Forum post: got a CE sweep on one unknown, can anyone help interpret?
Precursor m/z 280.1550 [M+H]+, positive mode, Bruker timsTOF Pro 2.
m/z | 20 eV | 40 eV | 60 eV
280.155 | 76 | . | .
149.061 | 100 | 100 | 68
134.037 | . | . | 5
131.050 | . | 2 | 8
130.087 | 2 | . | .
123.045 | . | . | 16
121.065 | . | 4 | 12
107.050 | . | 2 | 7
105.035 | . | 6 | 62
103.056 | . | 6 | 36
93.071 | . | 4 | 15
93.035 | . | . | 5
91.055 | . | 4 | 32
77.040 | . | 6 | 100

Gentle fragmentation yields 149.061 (C9H9O2+) as the main ion, while stronger fragmentation makes 77.040 (C6H5+) the main ion.
{"fragments": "149.061 C9H9O2+; 123.045 C7H7O2+; 121.065 C8H9O+; 105.035 C7H5O+; 103.056 C8H7+; 93.071 C7H9+; 91.055 C7H7+; 77.040 C6H5+", "formula": "C15H21NO4", "smiles": "COC1CC(CO)N(Cc2cccc3c2OCCO3)C1"}
